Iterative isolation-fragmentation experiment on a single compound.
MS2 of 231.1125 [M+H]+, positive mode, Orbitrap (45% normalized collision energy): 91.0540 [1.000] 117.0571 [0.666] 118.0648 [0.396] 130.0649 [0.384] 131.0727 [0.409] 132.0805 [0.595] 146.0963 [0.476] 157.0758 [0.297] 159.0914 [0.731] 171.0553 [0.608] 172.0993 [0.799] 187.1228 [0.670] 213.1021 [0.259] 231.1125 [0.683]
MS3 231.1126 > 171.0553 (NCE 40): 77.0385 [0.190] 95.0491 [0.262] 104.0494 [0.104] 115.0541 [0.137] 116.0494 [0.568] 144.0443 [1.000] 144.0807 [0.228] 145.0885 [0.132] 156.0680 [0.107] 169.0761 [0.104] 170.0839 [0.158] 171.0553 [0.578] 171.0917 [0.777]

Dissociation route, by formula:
C13H15N2O2+ -(C3H8O)-> C10H7N2O+
formula: C13H14N2O2
smiles: CCc1c(C(=O)O)cnn1-c1ccccc1C
name: 5-ethyl-1-(2-methylphenyl)-1H-pyrazole-4-carboxylic acid
